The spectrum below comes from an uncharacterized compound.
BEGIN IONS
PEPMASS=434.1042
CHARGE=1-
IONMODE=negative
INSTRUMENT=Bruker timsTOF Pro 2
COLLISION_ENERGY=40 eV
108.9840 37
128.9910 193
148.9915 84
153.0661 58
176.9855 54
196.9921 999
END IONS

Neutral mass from [M-H]-: 434.1042 + 1.0073 = 435.1115 Da.
Mass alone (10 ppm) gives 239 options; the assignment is C19H19ClFN5O4, error +1.2 ppm, RDBE 12.
Which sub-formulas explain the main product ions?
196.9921 C8H3ClFN2O-, loss of C11H15N3O3
176.9855 C8H2ClN2O-, loss of C11H16FN3O3
153.0661 C7H9N2O2-, loss of C12H9ClFN3O2
148.9915 C7H2ClN2-, loss of C12H16FN3O4
128.9910 C6H3ClF-, loss of C13H15N5O4
We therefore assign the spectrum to O=C(CCN1C(=O)NC2(CCCC2)C1=O)NCc1noc(-c2ccc(Cl)cc2F)n1, a compound of formula C19H19ClFN5O4.
